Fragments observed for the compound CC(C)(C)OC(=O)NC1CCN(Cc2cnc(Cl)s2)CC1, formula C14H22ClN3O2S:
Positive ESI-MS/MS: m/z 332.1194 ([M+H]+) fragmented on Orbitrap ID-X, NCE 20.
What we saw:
276.0568 : 100 <C10H15ClN3O2S+> | 131.9667 : 13 <C4H3ClNS+> | 332.1192 : 7 <C14H23ClN3O2S+> | 215.0403 : 6 <C9H12ClN2S+> | 232.0669 : 5 <C9H15ClN3S+> | 57.0696 : 2 <C4H9+>
